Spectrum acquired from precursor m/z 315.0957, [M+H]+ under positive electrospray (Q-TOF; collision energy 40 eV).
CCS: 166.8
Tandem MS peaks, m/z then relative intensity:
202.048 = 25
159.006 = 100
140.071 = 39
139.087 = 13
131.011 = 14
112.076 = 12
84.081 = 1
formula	C14H13F3N2O3
smiles	C(CN1C(=O)CCCC1=O)NC(=O)c1cc(F)c(F)c(F)c1
